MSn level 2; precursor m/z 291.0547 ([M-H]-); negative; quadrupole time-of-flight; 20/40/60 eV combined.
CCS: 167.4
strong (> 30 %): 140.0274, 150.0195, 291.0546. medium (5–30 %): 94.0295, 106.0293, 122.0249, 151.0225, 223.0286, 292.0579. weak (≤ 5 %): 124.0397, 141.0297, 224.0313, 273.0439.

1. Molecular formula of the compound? C14H13ClN2O3
2. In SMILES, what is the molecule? Cc1cc(Cl)ccc1NC(=O)CNC(=O)c1ccoc1
3. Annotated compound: N-(4-chloro-2-methylphenyl)-2-[(furan-3-yl)formamido]acetamide
